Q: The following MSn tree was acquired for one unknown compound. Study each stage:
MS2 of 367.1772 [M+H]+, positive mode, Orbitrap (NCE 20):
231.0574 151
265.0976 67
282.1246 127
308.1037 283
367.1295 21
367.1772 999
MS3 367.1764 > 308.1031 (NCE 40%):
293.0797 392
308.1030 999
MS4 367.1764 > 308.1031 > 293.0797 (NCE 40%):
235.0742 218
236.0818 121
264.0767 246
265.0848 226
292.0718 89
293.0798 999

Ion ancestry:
C20H23N4O3+ -(C3H9N)-> C17H14N3O3+ -(CH3)-> C16H11N3O3+
Question: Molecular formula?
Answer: C20H22N4O3
Question: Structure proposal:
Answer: CC1c2cc3c(cc2C(c2ccc(N)cc2)=NN1C(=O)NCCC)OCO3
